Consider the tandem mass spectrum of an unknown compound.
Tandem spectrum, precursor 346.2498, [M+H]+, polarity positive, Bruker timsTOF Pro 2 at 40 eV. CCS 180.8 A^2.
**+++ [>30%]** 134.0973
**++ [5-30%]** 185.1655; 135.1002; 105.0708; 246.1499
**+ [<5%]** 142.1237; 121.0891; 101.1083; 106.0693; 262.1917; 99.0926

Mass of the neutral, [M+H]+ basis: 346.2498 - 1.0073 = 345.2425 Da
10 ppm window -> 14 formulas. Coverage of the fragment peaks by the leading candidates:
C13H31N9S +0.6 ppm, 94%
C20H31N3O2 +2.6 ppm, 99%
C13H28FN9O +7.1 ppm, 99%
C15H29F2N7 -7.9 ppm, 94%
C18H30F3N3 +9.7 ppm, 91%
Candidate C20H31N3O2 preferred (+2.6 ppm, RDBE 7); candidates such as C13H28FN9O achieve the same coverage only with more heteroatom kinds.
Observed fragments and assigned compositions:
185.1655 C10H21N2O+, loss of C10H11NO
142.1237 C8H16NO+, loss of C12H16N2O
134.0973 C9H12N+, loss of C11H20N2O2
121.0891 C8H11N+, loss of C12H21N2O2
105.0708 C8H9+, loss of C12H23N3O2
Which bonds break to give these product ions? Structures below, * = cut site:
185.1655 *N1CCCN(C(=O)C(C)(C)C)CC1
134.0973 *CNc1c(C)cccc1C
121.0891 *Nc1c(C)cccc1C
105.0708 *c1c(C)cccc1C
These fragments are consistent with 1-(4-{2-[(2,6-dimethylphenyl)amino]acetyl}-1,4-diazepan-1-yl)-2,2-dimethylpropan-1-one, C20H31N3O2 (Cc1cccc(C)c1NCC(=O)N1CCCN(C(=O)C(C)(C)C)CC1).
